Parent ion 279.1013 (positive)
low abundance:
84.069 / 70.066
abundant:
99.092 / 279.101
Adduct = [M+H]+
Neutral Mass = 278.0934
Candidate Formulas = C13H15ClN4O (+2.1 ppm), C13H14F4O2 (+3.7 ppm), C13H23ClS2 (+3.8 ppm), C8H15FN6O2S (-7.5 ppm), C10H15FN2O6 (+9.4 ppm); 34 CHNOPSFCl formulas within 10 ppm
Formula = C13H15ClN4O
Fragments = 99.092 C5H11N2+, 84.069 C4H8N2+, 70.066 C4H8N+
Smiles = O=c1nc(CN2CCNCC2)[nH]c2ccc(Cl)cc12
Name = 6-chloro-2-[(piperazin-1-yl)methyl]-3,4-dihydroquinazolin-4-one
Instrument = Bruker timsTOF Pro 2
Collision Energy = stepped 20/40/60 eV
Ccs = 162.8
